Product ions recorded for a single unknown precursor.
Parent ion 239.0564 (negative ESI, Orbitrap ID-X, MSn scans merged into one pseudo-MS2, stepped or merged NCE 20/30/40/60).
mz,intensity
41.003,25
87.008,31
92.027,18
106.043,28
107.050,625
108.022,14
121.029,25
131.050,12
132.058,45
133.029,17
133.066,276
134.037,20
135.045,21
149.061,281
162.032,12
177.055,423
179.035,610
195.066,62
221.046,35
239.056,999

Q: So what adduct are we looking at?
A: [M-H]-
Q: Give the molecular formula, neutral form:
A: C11H12O6
Q: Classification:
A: Phenylpropanoic acids
Q: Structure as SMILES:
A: O=C(O)CC(O)(Cc1ccc(O)cc1)C(=O)O
Q: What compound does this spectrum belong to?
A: Eucomic acid
